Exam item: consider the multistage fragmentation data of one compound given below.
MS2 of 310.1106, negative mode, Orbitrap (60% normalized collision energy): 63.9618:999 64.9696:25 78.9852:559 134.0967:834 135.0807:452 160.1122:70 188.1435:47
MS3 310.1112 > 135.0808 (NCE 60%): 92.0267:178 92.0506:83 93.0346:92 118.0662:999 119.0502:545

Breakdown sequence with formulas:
C15H20NO4S- -(C6H9NO3S)-> C9H11O-
Adduct: [M-H]-
Formula: C15H21NO4S
Smiles: CC(C)c1ccc(OCC(=O)NC2CCS(=O)(=O)C2)cc1
